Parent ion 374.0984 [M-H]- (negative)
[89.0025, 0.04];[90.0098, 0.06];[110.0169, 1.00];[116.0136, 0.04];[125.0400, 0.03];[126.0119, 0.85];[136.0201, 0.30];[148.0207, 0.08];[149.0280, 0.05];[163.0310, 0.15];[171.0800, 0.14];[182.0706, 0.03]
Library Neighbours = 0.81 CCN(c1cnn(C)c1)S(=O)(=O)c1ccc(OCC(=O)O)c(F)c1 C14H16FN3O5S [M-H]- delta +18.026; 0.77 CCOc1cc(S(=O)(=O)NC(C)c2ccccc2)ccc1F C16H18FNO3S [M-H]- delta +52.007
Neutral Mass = 375.1053
Formula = C18H18FN3O3S
Fragments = 89.0025 C6HO-
Smiles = COc1ccc(S(=O)(=O)Nc2cc(-c3ccccc3C)nn2C)cc1F
Instrument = Bruker timsTOF Pro 2
Collision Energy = 60 eV
Ccs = 188.8
